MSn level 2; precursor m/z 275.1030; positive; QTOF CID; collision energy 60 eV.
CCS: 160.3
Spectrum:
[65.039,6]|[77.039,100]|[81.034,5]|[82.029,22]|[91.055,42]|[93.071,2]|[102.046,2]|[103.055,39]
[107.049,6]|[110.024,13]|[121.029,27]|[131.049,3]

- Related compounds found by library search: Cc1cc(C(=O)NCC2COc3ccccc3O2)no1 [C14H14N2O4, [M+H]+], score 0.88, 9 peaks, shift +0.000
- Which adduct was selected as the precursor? [M+H]+
- Chemical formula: C14H14N2O4
- Peak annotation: 103.055 C8H7+, 91.055 C7H7+, 77.039 C6H5+
- Which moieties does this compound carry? amide, benzene ring
- Enter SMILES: c1(C(=O)NCC2COc3ccccc3O2)cc(C)no1
